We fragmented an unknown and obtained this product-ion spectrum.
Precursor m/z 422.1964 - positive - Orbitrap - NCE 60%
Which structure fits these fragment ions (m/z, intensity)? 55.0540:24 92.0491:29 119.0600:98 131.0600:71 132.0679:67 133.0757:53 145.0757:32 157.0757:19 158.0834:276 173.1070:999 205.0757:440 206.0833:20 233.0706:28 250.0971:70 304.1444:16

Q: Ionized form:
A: [M+H]+
Q: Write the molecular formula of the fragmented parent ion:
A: C26H24N5O+
Q: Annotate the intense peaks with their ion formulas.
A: 205.0757 C14H9N2+, 173.1070 C11H13N2+, 158.0834 C10H10N2+, 131.0600 C8H7N2+, 119.0600 C7H7N2+
Q: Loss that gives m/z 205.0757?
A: C12H15N3O
Q: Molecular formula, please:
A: C26H23N5O
Q: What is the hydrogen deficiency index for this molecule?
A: 18
Q: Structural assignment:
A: CC(C)C(NC(=O)c1cc(-c2cccnc2)nc2ccccc12)c1nc2ccccc2[nH]1
